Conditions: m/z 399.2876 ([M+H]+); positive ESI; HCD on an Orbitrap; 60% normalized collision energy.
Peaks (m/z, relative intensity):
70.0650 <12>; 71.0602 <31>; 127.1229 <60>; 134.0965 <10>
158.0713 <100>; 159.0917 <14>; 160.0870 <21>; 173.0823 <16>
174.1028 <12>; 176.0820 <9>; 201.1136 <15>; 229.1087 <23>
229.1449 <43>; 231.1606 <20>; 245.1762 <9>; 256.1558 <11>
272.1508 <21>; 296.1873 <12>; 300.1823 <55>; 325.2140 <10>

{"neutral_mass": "398.2794", "precursor_ion": "C22H35N6O+", "fragments": "300.1823 C16H22N5O+, 229.1449 C13H17N4+, 229.1087 C12H13N4O+, 158.0713 C9H8N3+, 127.1229 C7H15N2+", "formula": "C22H34N6O", "rdbe": "9", "groups": "amide; tertiary amine; aniline nitrogen; pyridine; piperazine; pyrimidine", "smiles": "O=C(c1nc(N(CC)CC)c2c(C)cc(C)nc2n1)N1CCN(CC(C)C)CC1", "name": "N,N-DIETHYL-5,7-DIMETHYL-2-[4-(2-METHYLPROPYL)PIPERAZINE-1-CARBONYL]PYRIDO[2,3-D]PYRIMIDIN-4-AMINE"}
